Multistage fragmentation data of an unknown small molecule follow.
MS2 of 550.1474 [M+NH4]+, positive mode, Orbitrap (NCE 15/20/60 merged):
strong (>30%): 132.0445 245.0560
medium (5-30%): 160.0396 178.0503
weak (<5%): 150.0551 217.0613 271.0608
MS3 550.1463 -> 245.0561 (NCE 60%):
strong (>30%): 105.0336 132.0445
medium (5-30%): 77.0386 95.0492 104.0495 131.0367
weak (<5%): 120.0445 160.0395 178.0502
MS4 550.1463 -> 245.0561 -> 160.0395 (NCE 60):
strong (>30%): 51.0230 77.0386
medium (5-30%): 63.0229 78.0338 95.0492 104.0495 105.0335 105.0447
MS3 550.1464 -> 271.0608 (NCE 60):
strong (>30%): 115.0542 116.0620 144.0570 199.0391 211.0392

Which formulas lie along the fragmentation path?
C27H24N3O10+ -(C15H15NO6)-> C12H9N2O4+ -(C3H3NO2)-> C9H6NO2+
C27H24N3O10+ -(C12H13N3O5)-> C15H11O5+
- Based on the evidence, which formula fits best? C27H20N2O10
- Class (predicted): Benzenoids > Benzene and substituted derivatives > Diphenylethers
- State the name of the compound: Dethiosecoemestrin
- Elucidated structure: COc1ccc(C(=O)OC2C=COC=C3C=C4C(=O)N(C)C(=O)C(=O)N4C32)cc1Oc1cc(C=O)ccc1O
